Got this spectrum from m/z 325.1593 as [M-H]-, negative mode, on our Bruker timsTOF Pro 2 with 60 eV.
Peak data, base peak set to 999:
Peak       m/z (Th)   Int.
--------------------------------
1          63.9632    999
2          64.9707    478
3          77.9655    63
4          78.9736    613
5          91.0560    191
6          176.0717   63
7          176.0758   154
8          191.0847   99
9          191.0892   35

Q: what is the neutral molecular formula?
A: C16H26N2O3S
Q: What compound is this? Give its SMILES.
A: CC1CC(C)CN(S(=O)(=O)NCC(O)Cc2ccccc2)C1
